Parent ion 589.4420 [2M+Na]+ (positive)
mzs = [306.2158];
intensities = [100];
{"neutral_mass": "283.2260", "formula": "C15H29N3O2", "instrument": "Bruker timsTOF Pro 2", "collision_energy": "stepped 20/40/60 eV", "ccs": "258.5"}
